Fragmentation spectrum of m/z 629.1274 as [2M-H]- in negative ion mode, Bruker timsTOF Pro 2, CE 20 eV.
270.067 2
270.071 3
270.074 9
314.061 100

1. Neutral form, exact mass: 315.0678
2. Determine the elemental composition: C15H13N3O3S
3. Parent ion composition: C30H25N6O6S2-
4. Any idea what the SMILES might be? Cn1ccc2c(C(=O)NCc3nc(C(=O)O)cs3)cccc21
